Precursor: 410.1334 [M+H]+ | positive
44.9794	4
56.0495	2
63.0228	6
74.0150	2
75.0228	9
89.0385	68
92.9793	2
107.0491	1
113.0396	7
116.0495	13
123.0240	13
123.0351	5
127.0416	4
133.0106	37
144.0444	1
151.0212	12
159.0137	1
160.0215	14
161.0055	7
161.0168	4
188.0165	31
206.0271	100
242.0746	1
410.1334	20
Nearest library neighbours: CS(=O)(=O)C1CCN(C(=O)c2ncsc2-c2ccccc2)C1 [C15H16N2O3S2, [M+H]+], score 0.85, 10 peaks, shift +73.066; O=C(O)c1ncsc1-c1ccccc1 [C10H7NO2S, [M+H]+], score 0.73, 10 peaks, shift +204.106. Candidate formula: C22H20FN3O2S. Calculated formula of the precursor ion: C22H21FN3O2S+. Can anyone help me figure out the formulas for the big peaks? 188.0165 C10H6NOS+; 160.0215 C9H6NS+; 89.0385 C7H5+. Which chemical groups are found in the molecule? amide, benzene ring, thiazole, aryl fluoride. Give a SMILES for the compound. O=C(c1cccc(F)c1)N1CCCN(C(=O)c2ncsc2-c2ccccc2)CC1. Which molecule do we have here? 1-(3-fluorobenzoyl)-4-(5-phenyl-1,3-thiazole-4-carbonyl)-1,4-diazepane. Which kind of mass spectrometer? Orbitrap ID-X, MSn scans merged into one pseudo-MS2. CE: NCE 20/30/40/60 merged.
